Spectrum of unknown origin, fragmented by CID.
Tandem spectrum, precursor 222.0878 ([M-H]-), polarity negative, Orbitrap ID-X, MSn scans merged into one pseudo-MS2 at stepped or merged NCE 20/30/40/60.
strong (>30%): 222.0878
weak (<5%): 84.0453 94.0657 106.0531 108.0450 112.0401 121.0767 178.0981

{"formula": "C10H13N3O3", "smiles": "CN1C(=O)CC(C(=O)O)C1c1cnn(C)c1", "name": "1-methyl-2-(1-methyl-1H-pyrazol-4-yl)-5-oxopyrrolidine-3-carboxylic acid"}
